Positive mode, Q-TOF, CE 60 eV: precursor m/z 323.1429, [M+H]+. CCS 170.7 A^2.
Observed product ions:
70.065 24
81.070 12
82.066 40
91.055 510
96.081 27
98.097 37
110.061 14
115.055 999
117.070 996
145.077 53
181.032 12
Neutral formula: C16H22N2O3S. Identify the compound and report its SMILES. CC1CCC(C(N)=O)CN1S(=O)(=O)c1ccc2c(c1)CCC2.
